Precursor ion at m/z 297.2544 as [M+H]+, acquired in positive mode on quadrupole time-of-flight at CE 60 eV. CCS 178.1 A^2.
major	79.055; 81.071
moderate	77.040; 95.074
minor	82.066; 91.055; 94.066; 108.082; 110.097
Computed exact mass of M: 296.2464. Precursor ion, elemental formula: C17H33N2O2+. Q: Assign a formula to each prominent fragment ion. 110.097 C7H12N+, 95.074 C6H9N+, 81.071 C6H9+, 79.055 C6H7+, 77.040 C6H5+. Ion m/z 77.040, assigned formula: C6H5+. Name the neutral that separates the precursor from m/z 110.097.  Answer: C10H21NO2. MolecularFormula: C17H32N2O2. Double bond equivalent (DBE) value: 3. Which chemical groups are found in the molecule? amide, tertiary amine. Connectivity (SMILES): CC(C)COC1CC(N(CC(N)=O)C2CCCC2)C1(C)C. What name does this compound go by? 2-{cyclopentyl[2,2-dimethyl-3-(2-methylpropoxy)cyclobutyl]amino}acetamide.
